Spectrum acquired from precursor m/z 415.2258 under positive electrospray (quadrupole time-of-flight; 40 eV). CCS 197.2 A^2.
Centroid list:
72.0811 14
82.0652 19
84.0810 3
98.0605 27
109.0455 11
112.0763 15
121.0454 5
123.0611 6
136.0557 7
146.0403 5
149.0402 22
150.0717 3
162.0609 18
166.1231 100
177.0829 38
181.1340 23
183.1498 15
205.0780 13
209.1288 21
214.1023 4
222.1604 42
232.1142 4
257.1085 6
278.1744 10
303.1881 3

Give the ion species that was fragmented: [M+H]+
What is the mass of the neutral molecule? 414.2180
Which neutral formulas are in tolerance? C21H27FN6O2 (+1.4 ppm), C20H37ClF2O2S (+3.5 ppm), C16H30N8O3S (+5.7 ppm); 89 CHNOPSFCl formulas within 10 ppm
Chemical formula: C21H27FN6O2
Precursor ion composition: C21H28FN6O2+
Do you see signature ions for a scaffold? 109.0455 = fluorobenzyl
Structure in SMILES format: Cc1nnnn1C(Cc1ccc(F)cc1)C(=O)N1CCC(C(=O)N2CCCC2)CC1
